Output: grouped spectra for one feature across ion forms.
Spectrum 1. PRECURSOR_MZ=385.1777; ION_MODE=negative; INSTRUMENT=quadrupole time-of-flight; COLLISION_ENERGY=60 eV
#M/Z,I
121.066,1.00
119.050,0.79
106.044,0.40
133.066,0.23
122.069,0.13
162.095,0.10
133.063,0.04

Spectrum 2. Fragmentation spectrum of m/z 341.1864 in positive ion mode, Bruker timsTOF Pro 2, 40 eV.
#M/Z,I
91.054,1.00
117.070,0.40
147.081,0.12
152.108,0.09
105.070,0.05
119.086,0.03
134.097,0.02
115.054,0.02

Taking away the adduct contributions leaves 340.1795 from 385.1777 as [M+HCOO]-, 340.1791 from 341.1864 as [M+H]+.
Formula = C20H24N2O3
Fragments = from the [M+HCOO]- precursor, 133.066 C9H9O-, 121.066 C8H9O-, 119.050 C8H7O-, 106.044 C7H6O-
Smiles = CC(NC(=O)NC(CO)Cc1ccccc1)C1COc2ccccc21
